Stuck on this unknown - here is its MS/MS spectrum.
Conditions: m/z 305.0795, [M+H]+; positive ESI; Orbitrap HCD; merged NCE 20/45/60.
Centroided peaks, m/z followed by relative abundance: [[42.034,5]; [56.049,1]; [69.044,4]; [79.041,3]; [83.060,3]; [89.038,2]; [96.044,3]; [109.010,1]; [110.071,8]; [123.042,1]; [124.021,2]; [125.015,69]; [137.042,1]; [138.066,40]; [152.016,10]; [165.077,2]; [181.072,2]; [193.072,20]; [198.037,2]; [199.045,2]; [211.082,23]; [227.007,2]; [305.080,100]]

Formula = C14H13ClN4O2
Smiles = Cn1cnc2c1c(=O)n(Cc1ccccc1Cl)c(=O)n2C
